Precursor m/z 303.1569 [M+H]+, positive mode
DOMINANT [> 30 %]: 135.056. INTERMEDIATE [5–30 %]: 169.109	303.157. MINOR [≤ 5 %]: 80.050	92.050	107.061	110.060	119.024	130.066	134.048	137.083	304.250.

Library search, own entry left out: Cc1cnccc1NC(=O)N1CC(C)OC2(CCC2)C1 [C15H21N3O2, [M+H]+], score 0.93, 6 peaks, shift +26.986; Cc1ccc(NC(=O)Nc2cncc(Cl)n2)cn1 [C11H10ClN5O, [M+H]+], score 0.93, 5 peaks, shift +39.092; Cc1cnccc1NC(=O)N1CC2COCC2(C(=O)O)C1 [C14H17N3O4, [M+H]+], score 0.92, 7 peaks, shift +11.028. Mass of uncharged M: 302.1491. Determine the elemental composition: C14H18N6O2. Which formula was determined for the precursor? C14H19N6O2+. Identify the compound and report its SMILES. COC1CN(C(=O)Nc2ccnc(C)c2)CC1c1c[nH]nn1. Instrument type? Bruker timsTOF Pro 2. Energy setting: stepped 20/40/60 eV. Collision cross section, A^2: 179.2.
